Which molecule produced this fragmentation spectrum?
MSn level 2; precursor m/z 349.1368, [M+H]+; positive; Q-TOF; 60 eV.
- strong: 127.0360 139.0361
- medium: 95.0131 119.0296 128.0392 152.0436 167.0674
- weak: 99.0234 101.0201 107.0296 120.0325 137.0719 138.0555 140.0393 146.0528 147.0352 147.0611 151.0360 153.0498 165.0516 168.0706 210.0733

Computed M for [M+H]+: 349.1368 - 1.0073 = 348.1295
formula_candidates=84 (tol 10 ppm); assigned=C18H18F2N2O3; error=+2.8 ppm; rdbe=10
Consistent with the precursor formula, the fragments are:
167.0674 C10H9F2+, loss of C8H10N2O3
152.0436 C9H6F2+, loss of C9H13N2O3
139.0361 C8H5F2+, loss of C10H14N2O3
138.0555 C7H8NO2+, loss of C11H11F2NO
127.0360 C7H5F2+, loss of C11H14N2O3
119.0296 C8H4F+, loss of C10H15FN2O3
95.0131 C5H3O2+, loss of C13H16F2N2O
Substructure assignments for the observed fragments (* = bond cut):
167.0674 *C1(c2ccc(F)cc2F)CCC1
138.0555 *CCNC(=O)c1ccco1
95.0131 *C(=O)c1ccco1
Record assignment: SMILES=O=C(NCCNC(=O)C1(c2ccc(F)cc2F)CCC1)c1ccco1; formula=C18H18F2N2O3
